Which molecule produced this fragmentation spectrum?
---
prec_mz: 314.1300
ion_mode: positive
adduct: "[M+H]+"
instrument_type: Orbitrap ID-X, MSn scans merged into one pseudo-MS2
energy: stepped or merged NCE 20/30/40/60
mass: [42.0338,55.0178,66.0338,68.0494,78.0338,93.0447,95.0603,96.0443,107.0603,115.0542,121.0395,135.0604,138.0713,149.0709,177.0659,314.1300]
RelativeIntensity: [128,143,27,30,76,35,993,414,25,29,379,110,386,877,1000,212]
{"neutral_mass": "313.1227", "formula": "C17H16FN3O2", "groups": "amide; lactam; benzene ring; pyridine; aryl fluoride", "smiles": "CN1C(=O)CC(C(=O)Nc2ccncc2)C1c1ccc(F)cc1"}
